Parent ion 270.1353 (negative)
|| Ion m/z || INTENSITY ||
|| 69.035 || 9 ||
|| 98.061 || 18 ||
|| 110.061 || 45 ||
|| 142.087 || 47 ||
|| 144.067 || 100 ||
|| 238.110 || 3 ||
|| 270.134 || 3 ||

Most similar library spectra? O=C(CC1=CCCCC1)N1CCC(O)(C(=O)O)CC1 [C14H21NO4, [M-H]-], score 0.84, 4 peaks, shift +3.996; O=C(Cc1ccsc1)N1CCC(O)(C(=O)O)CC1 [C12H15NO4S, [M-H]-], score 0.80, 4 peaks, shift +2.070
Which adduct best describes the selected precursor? [M-H]-
Possible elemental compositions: C14H25NS2 (-1.0 ppm), C9H17F4N5 (+2.1 ppm), C13H21NO5 (+2.2 ppm), C6H19ClFN9 (-3.8 ppm), C14H22FNOS (+7.2 ppm); 13 CHNOPSFCl formulas within 10 ppm
What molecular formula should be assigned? C13H21NO5
Detected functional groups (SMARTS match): carboxylic acid; amide; alcohol; methoxy; piperidine
Which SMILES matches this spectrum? COC1(CC(=O)N2CCC(O)(C(=O)O)CC2)CCC1
MS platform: Bruker timsTOF Pro 2
Which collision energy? 40 eV
